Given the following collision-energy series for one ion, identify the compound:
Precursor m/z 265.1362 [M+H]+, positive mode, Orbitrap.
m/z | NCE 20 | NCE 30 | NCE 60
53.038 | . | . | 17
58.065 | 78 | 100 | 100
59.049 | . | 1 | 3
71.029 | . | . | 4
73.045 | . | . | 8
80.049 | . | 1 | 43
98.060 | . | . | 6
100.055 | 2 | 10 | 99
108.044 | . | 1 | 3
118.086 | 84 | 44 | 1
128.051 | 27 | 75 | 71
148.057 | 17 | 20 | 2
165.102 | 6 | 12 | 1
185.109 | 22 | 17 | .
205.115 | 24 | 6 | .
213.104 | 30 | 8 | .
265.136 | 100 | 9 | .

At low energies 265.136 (C11H19F2N2O3+) dominates the spectrum; 58.065 (C3H8N+) does so at high energies.
{"fragments": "213.104 C10H14FN2O2+; 205.115 C9H15F2N2O+; 185.109 C9H14FN2O+; 165.102 C9H13N2O+; 148.057 C6H8F2NO+; 128.051 C6H7FNO+; 118.086 C5H12NO2+; 100.055 C5H7FN+", "formula": "C11H18F2N2O3", "smiles": "C(C)C(NC(=O)C1CCNCC1(F)F)C(=O)OC"}
